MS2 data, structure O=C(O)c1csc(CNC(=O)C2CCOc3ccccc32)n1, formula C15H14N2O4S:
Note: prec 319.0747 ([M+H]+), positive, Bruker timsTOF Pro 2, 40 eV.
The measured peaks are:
77.0386 3 C6H5+
79.0535 4 C6H7+
103.0548 3 C8H7+
105.0702 58 C8H9+
111.9857 4 C4H2NOS+
131.0495 6 C9H7O+
133.0653 100 C9H9O+
141.0127 11 C5H5N2OS+
141.9959 5 C5H4NO2S+
CCS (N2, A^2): 171.9
